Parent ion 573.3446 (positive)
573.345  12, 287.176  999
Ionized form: [2M+H]+
Neutral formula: C17H22N2O2
Give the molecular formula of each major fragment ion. 287.176 C17H23N2O2+
Instrument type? Bruker timsTOF Pro 2
Which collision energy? 20 eV
CCS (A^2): 239.8
